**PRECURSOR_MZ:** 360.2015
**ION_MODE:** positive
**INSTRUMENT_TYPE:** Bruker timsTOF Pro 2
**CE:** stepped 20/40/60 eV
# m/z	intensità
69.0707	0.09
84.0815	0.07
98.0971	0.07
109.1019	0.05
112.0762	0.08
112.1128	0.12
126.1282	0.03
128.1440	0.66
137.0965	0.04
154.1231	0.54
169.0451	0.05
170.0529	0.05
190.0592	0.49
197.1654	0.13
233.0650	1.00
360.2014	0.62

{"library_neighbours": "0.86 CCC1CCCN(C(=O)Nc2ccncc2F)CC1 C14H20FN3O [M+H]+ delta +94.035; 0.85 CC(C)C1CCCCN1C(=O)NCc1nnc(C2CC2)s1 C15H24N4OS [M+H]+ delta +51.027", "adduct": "[M+H]+", "formula": "C16H24F3N5O", "precursor_ion": "C16H25F3N5O+", "smiles": "CC1(C)CCCN(C(=O)NCCNc2nccc(C(F)(F)F)n2)CC1", "name": "4,4-dimethyl-N-(2-{[4-(trifluoromethyl)pyrimidin-2-yl]amino}ethyl)azepane-1-carboxamide"}
